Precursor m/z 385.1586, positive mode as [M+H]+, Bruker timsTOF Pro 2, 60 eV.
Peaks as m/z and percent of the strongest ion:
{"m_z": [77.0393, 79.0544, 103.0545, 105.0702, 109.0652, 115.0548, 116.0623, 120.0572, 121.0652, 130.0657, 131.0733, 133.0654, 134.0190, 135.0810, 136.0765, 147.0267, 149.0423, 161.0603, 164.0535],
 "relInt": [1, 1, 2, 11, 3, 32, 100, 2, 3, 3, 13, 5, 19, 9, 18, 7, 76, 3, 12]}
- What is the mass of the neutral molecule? 384.1508
- Candidate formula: C21H24N2O3S
- Annotated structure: COc1ccc(C(CC(=O)NC2CCSc3ccccc32)NC(C)=O)cc1
- Name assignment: N-(3,4-dihydro-2H-1-benzothiopyran-4-yl)-3-acetamido-3-(4-methoxyphenyl)propanamide
